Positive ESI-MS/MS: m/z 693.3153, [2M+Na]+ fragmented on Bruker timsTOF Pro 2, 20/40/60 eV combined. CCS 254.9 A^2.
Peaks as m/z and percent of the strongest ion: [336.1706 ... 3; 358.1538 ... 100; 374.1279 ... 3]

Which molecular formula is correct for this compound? C20H21N3O2
